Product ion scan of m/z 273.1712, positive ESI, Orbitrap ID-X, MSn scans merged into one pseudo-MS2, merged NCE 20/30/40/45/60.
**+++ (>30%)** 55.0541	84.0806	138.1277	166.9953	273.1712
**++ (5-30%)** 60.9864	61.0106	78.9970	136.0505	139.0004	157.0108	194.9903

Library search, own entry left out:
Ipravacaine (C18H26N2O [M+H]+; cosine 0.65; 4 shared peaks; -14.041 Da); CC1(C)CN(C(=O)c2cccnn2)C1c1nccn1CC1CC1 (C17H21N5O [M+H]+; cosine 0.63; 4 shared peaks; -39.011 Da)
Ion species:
[M+H]+
Neutral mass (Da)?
272.1637
Top-ranked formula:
C15H20N4O
Informative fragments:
84.0806 = tetrahydropyridinium (piperidine type)
Present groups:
tertiary amine, pyridine, piperidine, imidazole
SMILES:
O=c1[nH]c2cccnc2n1C1CCCN(CC2CC2)C1
